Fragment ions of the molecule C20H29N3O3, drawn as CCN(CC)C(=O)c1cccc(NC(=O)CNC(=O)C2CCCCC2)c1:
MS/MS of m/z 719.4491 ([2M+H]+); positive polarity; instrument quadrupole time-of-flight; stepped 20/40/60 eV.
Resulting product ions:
120.0449 22 C7H6NO+
168.1028 30 C9H14NO2+
177.0668 57 C9H9N2O2+
193.1346 598 C11H17N2O+
250.1562 348 C13H20N3O2+
287.1409 127 C16H19N2O3+
360.2296 999 C20H30N3O3+
719.4478 24
CCS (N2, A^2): 275.8
